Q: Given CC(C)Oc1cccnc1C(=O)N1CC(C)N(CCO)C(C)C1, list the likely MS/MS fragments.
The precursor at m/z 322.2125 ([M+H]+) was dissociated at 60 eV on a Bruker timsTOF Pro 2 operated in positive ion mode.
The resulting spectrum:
strong (>30%): 94.029 121.040
medium (5-30%): 122.026 98.097 165.067 146.061 179.082
weak (<5%): 112.040 124.040 102.092 84.081 122.061
Ion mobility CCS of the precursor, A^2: 179.7
